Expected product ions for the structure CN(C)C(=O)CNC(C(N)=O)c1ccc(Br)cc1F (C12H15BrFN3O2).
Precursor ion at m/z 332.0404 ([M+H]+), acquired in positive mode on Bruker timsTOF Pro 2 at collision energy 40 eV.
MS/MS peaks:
dominant: m/z 186.9558 [C7H5BrF+] 213.9664 [C8H6BrFN+] 201.9669 [C7H6BrFN+]
intermediate: m/z 287.0186 [C11H13BrFN2O+] 151.0429 [C8H6FNO+] 86.0604 [C4H8NO+] 231.9958 135.0491 [C8H6FN+] 229.9984 [C9H10BrFN+]
minor: m/z 96.0367 [C6H5F+] 241.9613 [C9H6BrFNO+]
